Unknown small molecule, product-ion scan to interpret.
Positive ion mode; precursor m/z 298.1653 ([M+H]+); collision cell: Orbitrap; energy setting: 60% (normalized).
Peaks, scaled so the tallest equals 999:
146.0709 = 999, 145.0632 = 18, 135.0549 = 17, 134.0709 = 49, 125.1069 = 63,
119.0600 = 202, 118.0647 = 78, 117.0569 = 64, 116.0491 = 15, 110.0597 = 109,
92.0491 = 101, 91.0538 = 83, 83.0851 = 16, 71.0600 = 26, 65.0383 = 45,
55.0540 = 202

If [M+H]+ is correct, the neutral compound is 298.1653 - 1.0073 = 297.1580 Da.
Got 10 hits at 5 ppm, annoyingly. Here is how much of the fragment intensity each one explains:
C15H23NO5 +1.3 ppm, 33%
C16H27NS2 -1.6 ppm, 28%
C16H19N5O -3.2 ppm, 100%
Note: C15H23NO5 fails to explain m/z 146.0709, but C16H19N5O accounts for it as C8H8N3+.
Chosen: C16H19N5O. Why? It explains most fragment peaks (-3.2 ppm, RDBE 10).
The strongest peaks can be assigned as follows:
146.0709 C8H8N3+, loss of C8H12N2O
134.0709 C7H8N3+, loss of C9H12N2O
125.1069 C7H13N2+, loss of C9H7N3O
119.0600 C7H7N2+, loss of C9H13N3O
55.0540 C4H7+, loss of C12H13N5O
Bond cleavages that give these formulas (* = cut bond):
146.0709 *Cn1ncc2cc(C)cnc21
134.0709 *n1ncc2cc(C)cnc21
Correct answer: Cc1cnc2c(cnn2Cc2nc(C3CCCCC3)no2)c1 with formula C16H19N5O
